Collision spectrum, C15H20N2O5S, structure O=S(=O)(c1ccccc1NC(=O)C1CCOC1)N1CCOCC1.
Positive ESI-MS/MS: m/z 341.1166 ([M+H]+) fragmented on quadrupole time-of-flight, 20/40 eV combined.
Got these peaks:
1) 88.075;175 (C4H10NO+)
2) 92.051;101 (C3H10NS+)
3) 99.042;79 (C5H7O2+)
4) 108.045;52
5) 156.011;30 (C6H6NO2S+)
6) 157.016;37
7) 165.999;37
8) 168.010;26
9) 168.013;43
10) 191.020;31
11) 224.035;128
12) 225.040;84
13) 254.048;999 (C11H12NO4S+)
14) 255.056;112
15) 255.114;28 (C12H19N2O2S+)
16) 256.046;58
Collision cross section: 169.1
